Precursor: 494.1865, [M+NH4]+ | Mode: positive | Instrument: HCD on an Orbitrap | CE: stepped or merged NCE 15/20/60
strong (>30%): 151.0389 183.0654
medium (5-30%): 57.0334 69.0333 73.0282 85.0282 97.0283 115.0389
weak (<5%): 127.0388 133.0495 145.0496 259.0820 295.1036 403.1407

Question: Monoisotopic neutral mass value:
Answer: 476.1530
Question: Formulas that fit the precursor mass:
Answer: C20H28O13 (-0.7 ppm), C25H21F5N2O2 (+0.7 ppm), C20H31Cl2N4O3P (+3.3 ppm), C27H31Cl2FS (+4.0 ppm); 177 CHNOPSFCl formulas within 5 ppm
Question: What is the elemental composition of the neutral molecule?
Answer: C20H28O13
Question: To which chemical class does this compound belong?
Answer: Organic oxygen compounds > Organooxygen compounds > Carbohydrates and carbohydrate conjugates
Question: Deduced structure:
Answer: COC(=O)c1ccc(OC)cc1OC1OC(COC2OCC(O)C(O)C2O)C(O)C(O)C1O
Question: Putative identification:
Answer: Primeverin
